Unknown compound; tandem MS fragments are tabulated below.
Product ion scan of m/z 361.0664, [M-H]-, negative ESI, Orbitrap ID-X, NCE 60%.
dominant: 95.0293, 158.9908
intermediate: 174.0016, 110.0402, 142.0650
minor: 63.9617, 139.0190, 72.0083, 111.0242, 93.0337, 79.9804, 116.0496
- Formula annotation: C17H15FN2O4S
- What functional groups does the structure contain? carboxylic acid, sulfonamide, benzene ring, indole, aryl fluoride
- SMILES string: O=C(O)C(Cc1c[nH]c2ccccc12)NS(=O)(=O)c1ccc(F)cc1
